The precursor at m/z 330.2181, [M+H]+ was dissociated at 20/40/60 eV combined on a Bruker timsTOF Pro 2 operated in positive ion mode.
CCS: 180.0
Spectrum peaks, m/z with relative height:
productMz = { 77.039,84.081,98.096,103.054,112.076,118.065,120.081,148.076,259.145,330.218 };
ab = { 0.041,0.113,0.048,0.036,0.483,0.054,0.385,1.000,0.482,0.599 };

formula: C19H27N3O2
neutral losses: C4H9N (pyrrolidine) to 259.145
groups: amide; lactam; tertiary amine; benzene ring; pyrrolidine
smiles: C1(=O)CCCC(C(=O)N(CCN2CCCC2)c2ccccc2)N1C
name: 1-methyl-6-oxo-N-phenyl-N-[2-(pyrrolidin-1-yl)ethyl]piperidine-2-carboxamide
